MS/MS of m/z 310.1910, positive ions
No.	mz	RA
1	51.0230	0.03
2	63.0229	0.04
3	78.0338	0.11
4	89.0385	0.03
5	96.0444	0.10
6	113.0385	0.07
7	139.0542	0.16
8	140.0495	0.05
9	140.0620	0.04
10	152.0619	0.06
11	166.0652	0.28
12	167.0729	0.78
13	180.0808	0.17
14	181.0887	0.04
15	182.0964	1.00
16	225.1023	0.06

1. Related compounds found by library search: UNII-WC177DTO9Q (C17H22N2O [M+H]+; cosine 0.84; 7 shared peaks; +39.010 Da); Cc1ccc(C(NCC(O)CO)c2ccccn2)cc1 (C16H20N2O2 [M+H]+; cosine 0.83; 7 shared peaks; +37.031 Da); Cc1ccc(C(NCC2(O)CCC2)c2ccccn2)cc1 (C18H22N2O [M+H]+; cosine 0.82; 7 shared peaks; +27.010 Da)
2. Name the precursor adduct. [M+H]+
3. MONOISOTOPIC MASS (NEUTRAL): 309.1841
4. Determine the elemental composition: C19H23N3O
5. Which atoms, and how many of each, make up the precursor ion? C19H24N3O+
6. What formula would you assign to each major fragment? 225.1023 C14H13N2O+, 182.0964 C13H12N+, 180.0808 C13H10N+, 96.0444 C5H6NO+, 78.0338 C5H4N+
7. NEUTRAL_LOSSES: C5H11N (piperidine) to 225.1023
8. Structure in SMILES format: c1cccnc1CC(NC(=O)N1CCCCC1)c1ccccc1
9. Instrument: Orbitrap ID-X, MSn scans merged into one pseudo-MS2
10. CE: merged NCE 15/20/40/60
